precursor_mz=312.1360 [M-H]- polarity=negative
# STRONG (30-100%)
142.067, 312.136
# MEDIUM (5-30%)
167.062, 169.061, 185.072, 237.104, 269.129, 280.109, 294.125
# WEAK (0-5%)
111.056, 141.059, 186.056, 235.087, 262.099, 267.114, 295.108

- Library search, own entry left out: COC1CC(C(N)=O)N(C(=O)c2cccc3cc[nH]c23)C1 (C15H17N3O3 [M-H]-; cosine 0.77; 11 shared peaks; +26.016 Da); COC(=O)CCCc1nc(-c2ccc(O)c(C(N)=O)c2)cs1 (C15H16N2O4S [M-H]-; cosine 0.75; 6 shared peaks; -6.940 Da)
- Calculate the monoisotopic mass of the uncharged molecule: 313.1426
- So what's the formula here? C17H19N3O3
- Give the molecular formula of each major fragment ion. 185.072 C11H9N2O-; 167.062 C11H7N2-; 142.067 C10H8N-
- Can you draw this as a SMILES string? COC1CC(C(N)=O)N(C(=O)c2ccc(-c3ccccc3)[nH]2)C1
- Instrument: Bruker timsTOF Pro 2
- Collision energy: stepped 20/40/60 eV
- CCS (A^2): 175.9
